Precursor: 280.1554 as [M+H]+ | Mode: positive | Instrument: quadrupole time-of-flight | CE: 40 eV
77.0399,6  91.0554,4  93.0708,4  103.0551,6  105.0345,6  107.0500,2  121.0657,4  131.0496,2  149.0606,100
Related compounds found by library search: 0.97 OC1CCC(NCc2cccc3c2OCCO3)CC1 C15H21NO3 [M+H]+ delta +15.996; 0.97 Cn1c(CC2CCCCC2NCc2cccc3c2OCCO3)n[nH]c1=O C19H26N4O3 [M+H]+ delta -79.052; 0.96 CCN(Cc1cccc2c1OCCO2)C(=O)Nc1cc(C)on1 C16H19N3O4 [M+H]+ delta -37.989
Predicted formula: C15H21NO4
List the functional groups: alcohol, methoxy, tertiary amine, benzene ring, pyrrolidine
Translate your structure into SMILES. c12c(CN3CC(OC)CC3CO)cccc1OCCO2
